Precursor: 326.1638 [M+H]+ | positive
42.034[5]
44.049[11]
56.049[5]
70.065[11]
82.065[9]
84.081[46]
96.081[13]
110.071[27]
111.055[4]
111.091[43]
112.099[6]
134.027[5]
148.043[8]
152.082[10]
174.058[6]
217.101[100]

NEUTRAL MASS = 325.1572
FORMULA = C14H23N5O2S
FRAGMENTS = 217.101 C9H17N2O2S+; 111.091 C6H11N2+; 110.071 C5H8N3+; 96.081 C6H10N+; 84.081 C5H10N+
DIAGNOSTIC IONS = 84.081 = tetrahydropyridinium (piperidine type)
SMILES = C1CC(NS(=O)(=O)C2CC2)CN(Cc2nnc3n2CCC3)C1
INSTRUMENT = Orbitrap ID-X
COLLISION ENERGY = NCE 60%
